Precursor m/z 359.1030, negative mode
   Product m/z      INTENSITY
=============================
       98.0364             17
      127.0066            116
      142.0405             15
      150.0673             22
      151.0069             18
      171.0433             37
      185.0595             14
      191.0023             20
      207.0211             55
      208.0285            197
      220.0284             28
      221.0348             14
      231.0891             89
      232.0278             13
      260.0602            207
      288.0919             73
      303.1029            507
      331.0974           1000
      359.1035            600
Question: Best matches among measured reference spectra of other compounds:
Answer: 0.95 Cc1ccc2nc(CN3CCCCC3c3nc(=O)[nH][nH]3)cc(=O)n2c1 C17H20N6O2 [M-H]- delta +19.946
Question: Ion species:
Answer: [M-H]-
Question: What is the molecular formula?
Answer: C16H17ClN6O2
Question: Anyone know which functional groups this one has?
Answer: tertiary amine, pyridine, piperidine, pyrimidine, aryl chloride
Question: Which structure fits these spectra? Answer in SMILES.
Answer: O=c1nc(C2CCCCN2Cc2cc(=O)n3cc(Cl)ccc3n2)[nH][nH]1
Question: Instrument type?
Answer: Bruker timsTOF Pro 2
Question: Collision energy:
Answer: stepped 20/40/60 eV
Question: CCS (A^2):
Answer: 188.1
